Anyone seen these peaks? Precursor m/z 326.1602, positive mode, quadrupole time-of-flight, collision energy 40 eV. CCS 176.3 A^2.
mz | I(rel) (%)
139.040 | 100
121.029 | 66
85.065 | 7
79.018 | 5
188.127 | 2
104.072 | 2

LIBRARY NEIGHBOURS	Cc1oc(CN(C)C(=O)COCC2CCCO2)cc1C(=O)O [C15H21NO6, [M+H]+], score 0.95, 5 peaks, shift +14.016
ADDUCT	[M+H]+
NEUTRAL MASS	325.1525
FORMULA	C16H23NO6
SMILES	Cc1oc(CN(C)C(=O)C(C)OCC2CCCO2)cc1C(=O)O
